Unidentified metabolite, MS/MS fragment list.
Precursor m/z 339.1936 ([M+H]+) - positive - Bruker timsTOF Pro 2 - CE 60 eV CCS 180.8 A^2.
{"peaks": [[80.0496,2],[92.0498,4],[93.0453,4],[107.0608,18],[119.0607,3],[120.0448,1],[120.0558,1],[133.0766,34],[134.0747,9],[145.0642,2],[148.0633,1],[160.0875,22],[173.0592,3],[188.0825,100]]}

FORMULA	C18H22N6O
SMILES	Cc1cc(C)n2nc(C)c(C(=O)N3CCCC(c4ccn[nH]4)C3)c2n1
